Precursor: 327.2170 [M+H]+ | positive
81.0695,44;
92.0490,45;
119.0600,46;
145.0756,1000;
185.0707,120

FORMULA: C19H26N4O
SMILES: CC(NC(=O)NC1CCC2CCCC2C1)c1nc2ccccc2[nH]1
INSTRUMENT: Orbitrap ID-X
COLLISION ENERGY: 60% (normalized)
